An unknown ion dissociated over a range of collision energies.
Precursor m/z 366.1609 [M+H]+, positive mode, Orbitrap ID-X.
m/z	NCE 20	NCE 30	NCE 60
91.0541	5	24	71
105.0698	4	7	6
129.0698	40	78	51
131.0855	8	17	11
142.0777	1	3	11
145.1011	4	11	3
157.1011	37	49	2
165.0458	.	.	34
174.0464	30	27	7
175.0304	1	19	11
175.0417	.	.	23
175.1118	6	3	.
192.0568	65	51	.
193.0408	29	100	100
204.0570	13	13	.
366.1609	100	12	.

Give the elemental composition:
C21H20FN3O2
SMILES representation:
O=C(NCC1(c2ccccc2)CCOCC1)c1cc(F)cc2nccnc12
